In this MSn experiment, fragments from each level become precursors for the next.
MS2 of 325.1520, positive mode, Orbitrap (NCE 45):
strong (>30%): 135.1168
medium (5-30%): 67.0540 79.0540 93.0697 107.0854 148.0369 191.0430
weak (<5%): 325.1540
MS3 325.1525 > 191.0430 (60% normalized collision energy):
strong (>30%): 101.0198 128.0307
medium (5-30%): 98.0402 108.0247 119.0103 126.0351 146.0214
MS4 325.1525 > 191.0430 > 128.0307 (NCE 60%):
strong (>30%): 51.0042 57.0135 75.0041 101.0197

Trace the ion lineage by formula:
C17H20F3N2O+ -(C10H14)-> C7H6F3N2O+ -(CH2FNO)-> C6H4F2N+
adduct	[M+H]+
formula	C17H19F3N2O
smiles	O=C(Nc1ccc(F)c(F)c1F)NC12CC3CC(CC(C3)C1)C2
